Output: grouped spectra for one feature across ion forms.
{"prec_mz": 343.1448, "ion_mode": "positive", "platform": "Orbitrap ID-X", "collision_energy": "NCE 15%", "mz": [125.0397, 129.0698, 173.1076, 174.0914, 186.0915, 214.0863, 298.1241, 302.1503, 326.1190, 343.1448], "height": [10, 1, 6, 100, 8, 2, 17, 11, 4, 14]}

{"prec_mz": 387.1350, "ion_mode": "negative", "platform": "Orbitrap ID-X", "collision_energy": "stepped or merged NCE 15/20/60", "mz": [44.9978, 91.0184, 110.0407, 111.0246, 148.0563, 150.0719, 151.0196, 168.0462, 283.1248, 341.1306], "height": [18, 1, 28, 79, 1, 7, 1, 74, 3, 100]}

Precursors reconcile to 342.1375 from 343.1448 as [M+H]+; 342.1368 from 387.1350 as [M+HCOO]-.
Top-ranked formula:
C19H19FN2O3
Formula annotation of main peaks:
from the [M+HCOO]- precursor, 341.1306 C19H18FN2O3-, 283.1248 C17H16FN2O-, 168.0462 C8H7FNO2-, 150.0719 C9H9FN-, 111.0246 C6H4FO-
Molecular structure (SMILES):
O=C(COc1ccc(F)cc1)NC1CCC(=O)NC1c1ccccc1
Can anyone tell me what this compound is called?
rac-2-(4-fluorophenoxy)-N-[(2R,3S)-6-oxo-2-phenylpiperidin-3-yl]acetamide
